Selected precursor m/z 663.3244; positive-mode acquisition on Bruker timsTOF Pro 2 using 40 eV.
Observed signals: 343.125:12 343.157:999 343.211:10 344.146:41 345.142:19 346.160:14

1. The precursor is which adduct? [2M+Na]+
2. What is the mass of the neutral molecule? 320.1671
3. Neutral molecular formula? C16H24N4OS
4. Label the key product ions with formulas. 343.157 C16H24N4NaOS+
